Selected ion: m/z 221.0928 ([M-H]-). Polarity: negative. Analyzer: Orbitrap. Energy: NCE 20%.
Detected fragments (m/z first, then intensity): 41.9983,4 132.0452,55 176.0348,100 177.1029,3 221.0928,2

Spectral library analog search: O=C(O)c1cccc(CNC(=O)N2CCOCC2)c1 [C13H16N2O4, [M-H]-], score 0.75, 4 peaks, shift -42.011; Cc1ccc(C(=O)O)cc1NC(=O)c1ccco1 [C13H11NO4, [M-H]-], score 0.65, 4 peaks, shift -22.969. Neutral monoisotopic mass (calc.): 222.1004. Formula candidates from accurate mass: C9H16F2N2S (-0.7 ppm), C11H14N2O3 (-1.6 ppm), C6H15ClN6O (+2.2 ppm). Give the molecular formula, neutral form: C11H14N2O3. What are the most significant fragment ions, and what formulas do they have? 176.0348 C9H6NO3-, 132.0452 C8H6NO-, 41.9983 CNO-. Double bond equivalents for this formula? 6. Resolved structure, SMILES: Cc1ccc(NC(=O)N(C)C)c(C(=O)O)c1.
